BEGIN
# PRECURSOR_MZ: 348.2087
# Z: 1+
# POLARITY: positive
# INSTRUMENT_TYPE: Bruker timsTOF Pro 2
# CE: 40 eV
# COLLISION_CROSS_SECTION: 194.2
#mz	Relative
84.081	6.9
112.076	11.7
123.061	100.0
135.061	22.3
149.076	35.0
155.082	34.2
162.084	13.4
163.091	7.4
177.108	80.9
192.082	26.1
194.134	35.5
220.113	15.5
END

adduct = [M+H]+
neutral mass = 347.2009
diagnostic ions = 84.081 = tetrahydropyridinium (piperidine type)
formula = C19H26FN3O2
rdbe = 8
smiles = c1cc(F)cc(C)c1C1CCN(C(=O)NCC2(C)CCC(=O)N2)CC1
